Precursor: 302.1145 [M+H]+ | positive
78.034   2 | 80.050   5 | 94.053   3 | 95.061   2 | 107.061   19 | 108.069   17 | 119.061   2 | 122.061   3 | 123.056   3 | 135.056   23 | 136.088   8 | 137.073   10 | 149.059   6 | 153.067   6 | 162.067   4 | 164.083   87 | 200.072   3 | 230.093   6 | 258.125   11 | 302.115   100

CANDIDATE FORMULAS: C15H15N3O4 (+3.2 ppm), C10H21F2N3OS2 (-7.3 ppm), C12H19N3O4S (-8.0 ppm), C14H18F2NO2P (+9.6 ppm); 39 CHNOPSFCl formulas within 10 ppm
FORMULA: C15H15N3O4
GROUPS: carboxylic acid; amide; pyridine; furan
SMILES: CNc1ccc(C(=O)N2CCc3occc3C2C(=O)O)cn1
INSTRUMENT: Bruker timsTOF Pro 2
COLLISION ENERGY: 20/40/60 eV combined
CCS: 173.7
